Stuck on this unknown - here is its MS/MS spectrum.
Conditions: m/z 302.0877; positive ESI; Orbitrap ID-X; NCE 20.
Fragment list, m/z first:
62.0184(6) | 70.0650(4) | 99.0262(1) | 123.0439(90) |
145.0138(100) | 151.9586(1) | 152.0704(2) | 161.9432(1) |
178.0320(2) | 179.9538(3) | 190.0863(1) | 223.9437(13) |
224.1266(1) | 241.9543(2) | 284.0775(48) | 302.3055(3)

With [M+H]+ as the ion type, we get M = 302.0877 - 1.0073 = 301.0804.
Note: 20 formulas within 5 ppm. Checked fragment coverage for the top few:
C9H15F3N3O3P +0.4 ppm, 71%
C13H19NO3S2 -0.7 ppm, 92%
C9H16FNO9 -1.6 ppm, 56%
C13H11N5O4 -2.3 ppm, 53%
Annotation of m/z 62.0184 as C2H6S+ requires C13H19NO3S2; C9H15F3N3O3P cannot supply it.
best_formula=C13H19NO3S2 ppm_error=-0.7 rdbe=5
Observed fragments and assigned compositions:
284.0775 C13H18NO2S2+, loss of water (H2O)
145.0138 C6H9S2+, loss of C7H11NO3
123.0439 C7H7O2+, loss of C6H13NOS2
70.0650 C4H8N+, loss of C9H12O3S2
62.0184 C2H6S+, loss of C11H14NO3S
Bond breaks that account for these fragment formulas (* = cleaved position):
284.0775 *C1(CNC(=O)c2cc(C)oc2C)CSCCSC1
145.0138 *CC1(*)CSCCSC1
123.0439 *C(=O)c1cc(C)oc1C
Match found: C13H19NO3S2 / C1(O)(CNC(=O)c2cc(C)oc2C)CSCCSC1
